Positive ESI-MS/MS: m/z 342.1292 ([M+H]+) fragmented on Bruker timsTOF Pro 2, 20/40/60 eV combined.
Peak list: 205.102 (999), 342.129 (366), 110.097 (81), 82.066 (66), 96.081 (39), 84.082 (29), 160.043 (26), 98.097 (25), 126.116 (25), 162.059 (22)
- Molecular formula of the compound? C15H20FN3O3S
- Annotation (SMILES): CS(=O)(=O)NCC1CCN(Cc2nc3ccc(F)cc3o2)CC1
- What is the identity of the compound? N-({1-[(6-fluoro-1,3-benzoxazol-2-yl)methyl]piperidin-4-yl}methyl)methanesulfonamide
